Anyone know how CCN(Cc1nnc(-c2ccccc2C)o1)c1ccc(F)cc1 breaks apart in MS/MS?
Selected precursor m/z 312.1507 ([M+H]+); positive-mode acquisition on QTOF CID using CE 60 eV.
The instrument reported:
77.0391; 5.3 <C6H5+>
95.0296; 11.3 <C6H4F+>
96.0373; 18.0 <C6H5F+>
97.0452; 17.1 <C6H6F+>
122.0404; 5.0 <C7H5FN+>
123.0459; 3.4
124.0560; 100.0 <C7H7FN+>
152.0873; 14.8 <C9H11FN+>
